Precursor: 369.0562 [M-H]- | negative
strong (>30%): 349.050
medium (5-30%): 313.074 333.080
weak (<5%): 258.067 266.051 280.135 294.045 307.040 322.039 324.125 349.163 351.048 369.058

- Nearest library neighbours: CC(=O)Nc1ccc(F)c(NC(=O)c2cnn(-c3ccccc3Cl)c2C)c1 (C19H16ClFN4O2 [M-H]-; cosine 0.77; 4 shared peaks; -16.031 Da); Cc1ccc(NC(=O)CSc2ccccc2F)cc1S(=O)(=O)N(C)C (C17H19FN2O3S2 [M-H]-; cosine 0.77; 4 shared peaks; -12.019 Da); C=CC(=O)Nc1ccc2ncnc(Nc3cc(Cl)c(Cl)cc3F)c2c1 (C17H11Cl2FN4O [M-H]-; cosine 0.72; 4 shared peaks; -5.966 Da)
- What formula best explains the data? C18H12ClFN4O2
- Losses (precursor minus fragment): FH (hydrogen fluoride) to 349.050, ClH (hydrogen chloride) to 333.080
- Hydrogen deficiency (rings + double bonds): 14
- Name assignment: N-(1H-1,3-benzodiazol-2-yl)-3-(2-chloro-6-fluorophenyl)-5-methyl-1,2-oxazole-4-carboxamide
- Structure, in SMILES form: O=C(Nc1nc2ccccc2[nH]1)c1c(-c2c(F)cccc2Cl)noc1C
- Instrument: Bruker timsTOF Pro 2
- Which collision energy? 20 eV
- CCS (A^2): 184.9
